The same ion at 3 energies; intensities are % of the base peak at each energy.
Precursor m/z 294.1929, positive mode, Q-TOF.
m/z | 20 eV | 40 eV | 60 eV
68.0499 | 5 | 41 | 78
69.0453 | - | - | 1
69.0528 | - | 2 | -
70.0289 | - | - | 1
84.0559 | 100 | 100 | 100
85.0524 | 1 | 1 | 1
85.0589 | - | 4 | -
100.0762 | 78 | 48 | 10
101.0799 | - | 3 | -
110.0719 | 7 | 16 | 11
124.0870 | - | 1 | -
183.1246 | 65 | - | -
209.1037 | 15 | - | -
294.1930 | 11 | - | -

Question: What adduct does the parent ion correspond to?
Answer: [M+H]+
Question: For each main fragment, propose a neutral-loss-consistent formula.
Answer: 209.1037 C9H13N4O2+, 183.1246 C8H15N4O+, 110.0719 C5H8N3+, 100.0762 C5H10NO+, 84.0559 C3H6N3+, 68.0499 C4H6N+
Question: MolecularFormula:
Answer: C14H23N5O2
Question: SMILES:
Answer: CCC1CC1NC(=O)N1CC(OC)CC1c1nncn1C
